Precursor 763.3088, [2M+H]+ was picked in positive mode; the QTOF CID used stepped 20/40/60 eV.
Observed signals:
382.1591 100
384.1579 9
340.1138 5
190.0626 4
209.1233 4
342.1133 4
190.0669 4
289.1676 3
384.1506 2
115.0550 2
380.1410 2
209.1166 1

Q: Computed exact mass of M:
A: 381.1511
Q: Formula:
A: C21H23N3O2S
Q: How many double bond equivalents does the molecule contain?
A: 12
Q: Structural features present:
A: sulfonamide, benzene ring, imidazole
Q: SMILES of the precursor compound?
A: CC(C)n1cnc(S(=O)(=O)N2Cc3ccccc3C(c3ccccc3)C2)c1
Q: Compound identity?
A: 4-phenyl-2-{[1-(propan-2-yl)-1H-imidazol-4-yl]sulfonyl}-1,2,3,4-tetrahydroisoquinoline
